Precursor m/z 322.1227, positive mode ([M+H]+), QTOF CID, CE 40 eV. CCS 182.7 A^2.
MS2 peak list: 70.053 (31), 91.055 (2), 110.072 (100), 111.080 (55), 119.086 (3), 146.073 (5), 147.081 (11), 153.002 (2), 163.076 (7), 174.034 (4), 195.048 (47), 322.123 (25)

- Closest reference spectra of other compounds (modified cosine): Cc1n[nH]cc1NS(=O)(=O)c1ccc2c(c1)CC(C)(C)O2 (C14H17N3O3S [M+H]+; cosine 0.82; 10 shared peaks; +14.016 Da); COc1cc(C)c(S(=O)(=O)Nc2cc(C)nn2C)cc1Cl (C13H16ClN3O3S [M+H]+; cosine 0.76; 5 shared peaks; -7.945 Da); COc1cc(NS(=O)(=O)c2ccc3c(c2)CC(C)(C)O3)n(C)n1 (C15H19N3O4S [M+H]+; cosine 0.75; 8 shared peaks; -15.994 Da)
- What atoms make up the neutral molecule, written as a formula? C15H19N3O3S
- Formula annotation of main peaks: 195.048 C10H11O2S+; 147.081 C10H11O+; 110.072 C5H8N3+
- Top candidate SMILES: Cc1n[nH]c(C)c1NS(=O)(=O)c1ccc2c(c1)CC(C)(C)O2
